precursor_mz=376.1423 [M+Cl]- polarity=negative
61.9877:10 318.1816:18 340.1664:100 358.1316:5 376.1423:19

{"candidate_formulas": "C14H23F4N3O2 (+0.8 ppm), C14H32ClN3S2 (+0.8 ppm), C19H23N3O3 (-3.1 ppm), C13H28ClN3O5 (+3.4 ppm), C11H25ClFN7O2 (-3.9 ppm); 19 CHNOPSFCl formulas within 5 ppm", "formula": "C19H23N3O3", "precursor_ion": "C19H23ClN3O3-", "fragments": "340.1664 C19H22N3O3-", "groups": "amide; benzene ring", "smiles": "CNC(=O)c1cccc(NC(=O)CC2(n3cccc3)CCOCC2)c1", "instrument": "Orbitrap ID-X", "collision_energy": "20% (normalized)"}
